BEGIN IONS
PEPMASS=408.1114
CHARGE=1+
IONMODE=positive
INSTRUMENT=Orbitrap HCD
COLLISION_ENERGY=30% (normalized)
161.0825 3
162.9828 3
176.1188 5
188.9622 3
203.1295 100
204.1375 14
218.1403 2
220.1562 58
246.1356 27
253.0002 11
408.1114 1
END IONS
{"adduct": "[M+H]+", "formula": "C17H19Cl2N7O", "rdbe": "11", "smiles": "Cc1nn(C)c2nc(NNC(=O)Nc3cc(Cl)nc(Cl)c3)cc(C(C)C)c12"}
